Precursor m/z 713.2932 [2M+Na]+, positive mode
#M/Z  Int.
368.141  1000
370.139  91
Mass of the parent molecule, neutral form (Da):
345.1511
Based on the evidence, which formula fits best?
C18H23N3O2S
Best-matching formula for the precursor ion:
C36H46N6NaO4S2+
Which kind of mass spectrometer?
Bruker timsTOF Pro 2
CE:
40 eV
CCS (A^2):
263.3
